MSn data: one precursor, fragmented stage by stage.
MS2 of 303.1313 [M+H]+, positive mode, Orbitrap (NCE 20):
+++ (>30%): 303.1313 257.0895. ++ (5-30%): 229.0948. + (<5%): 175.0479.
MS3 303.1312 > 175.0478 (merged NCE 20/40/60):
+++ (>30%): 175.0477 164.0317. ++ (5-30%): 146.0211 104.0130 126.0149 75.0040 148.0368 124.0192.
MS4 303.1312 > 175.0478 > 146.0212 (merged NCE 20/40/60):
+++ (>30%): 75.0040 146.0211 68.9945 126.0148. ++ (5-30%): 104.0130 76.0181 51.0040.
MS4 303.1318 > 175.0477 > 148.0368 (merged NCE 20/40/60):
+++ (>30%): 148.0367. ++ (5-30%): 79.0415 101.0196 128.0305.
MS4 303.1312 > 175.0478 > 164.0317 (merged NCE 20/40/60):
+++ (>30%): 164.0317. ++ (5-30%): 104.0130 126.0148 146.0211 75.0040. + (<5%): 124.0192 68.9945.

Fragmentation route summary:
C14H18F3N2O2+ -(C7H12O2)-> C7H6F3N2+ -(CH3N)-> C6H3F3N+
C14H18F3N2O2+ -(C7H12O2)-> C7H6F3N2+ -(CHN)-> C6H5F3N+
{"formula": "C14H17F3N2O2", "smiles": "O=C(OCC)C1CCN(c2ccc(C(F)(F)F)cn2)CC1"}
